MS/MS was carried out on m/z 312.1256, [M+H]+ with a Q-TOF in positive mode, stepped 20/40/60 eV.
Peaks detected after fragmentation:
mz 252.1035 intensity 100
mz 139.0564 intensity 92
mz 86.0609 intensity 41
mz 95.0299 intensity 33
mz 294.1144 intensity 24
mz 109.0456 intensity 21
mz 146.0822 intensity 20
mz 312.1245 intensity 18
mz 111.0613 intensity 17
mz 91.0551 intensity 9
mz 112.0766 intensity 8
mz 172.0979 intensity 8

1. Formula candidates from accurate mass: C8H18FN7O3S (+2.4 ppm), C15H18FNO5 (+4.6 ppm), C18H17NO4 (+8.2 ppm), C12H20ClF2N3O2 (-9.3 ppm); 35 CHNOPSFCl formulas within 10 ppm
2. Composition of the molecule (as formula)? C15H18FNO5
3. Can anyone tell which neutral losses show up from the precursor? H2O (water) to 294.1144; C2H4O2 (acetic acid) to 252.1035
4. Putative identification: 2-{4-[2-(3-fluorophenoxy)propanoyl]morpholin-3-yl}acetic acid
5. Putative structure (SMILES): CC(Oc1cccc(F)c1)C(=O)N1CCOCC1CC(=O)O
